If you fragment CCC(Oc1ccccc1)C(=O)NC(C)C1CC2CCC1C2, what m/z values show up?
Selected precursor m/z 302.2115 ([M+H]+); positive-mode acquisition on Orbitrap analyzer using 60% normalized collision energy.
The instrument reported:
67.0539 | 0.33 <C5H7+>; 79.0538 | 0.10 <C6H7+>; 81.0695 | 1.00 <C6H9+>; 95.0488 | 0.09 <C6H7O+>
107.0487 | 0.40 <C7H7O+>; 123.1164 | 0.06 <C9H15+>; 135.0801 | 0.36 <C9H11O+>
